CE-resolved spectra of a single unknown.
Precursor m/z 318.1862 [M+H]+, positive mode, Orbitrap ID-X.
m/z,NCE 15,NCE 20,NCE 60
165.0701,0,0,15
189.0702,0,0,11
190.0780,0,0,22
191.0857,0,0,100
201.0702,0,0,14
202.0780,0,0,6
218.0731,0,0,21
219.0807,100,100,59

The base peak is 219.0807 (C16H11O+) when the collision energy is low and 191.0857 (C15H11+) when it is high.
Peak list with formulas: 219.0807 C16H11O+, 218.0731 C16H10O+, 201.0702 C16H9+, 191.0857 C15H11+, 190.0780 C15H10+, 189.0702 C15H9+, 165.0701 C13H9+. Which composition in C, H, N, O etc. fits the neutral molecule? C22H23NO. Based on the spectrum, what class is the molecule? Indanones. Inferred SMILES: C1(NC2C(=Cc3ccccc3)C(=O)c3ccccc32)CCCCC1. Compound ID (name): (E/Z)-BCI.
